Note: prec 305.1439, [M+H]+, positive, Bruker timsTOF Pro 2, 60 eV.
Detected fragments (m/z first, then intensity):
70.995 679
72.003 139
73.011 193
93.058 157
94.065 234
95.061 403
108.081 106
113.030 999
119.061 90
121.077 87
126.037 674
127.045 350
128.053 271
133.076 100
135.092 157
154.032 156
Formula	C15H20N4OS
Smiles	CCc1nc(C)c(C(=O)N2CCCC2c2cnn(C)c2)s1
Name	2-ethyl-4-methyl-5-[2-(1-methyl-1H-pyrazol-4-yl)pyrrolidine-1-carbonyl]-1,3-thiazole
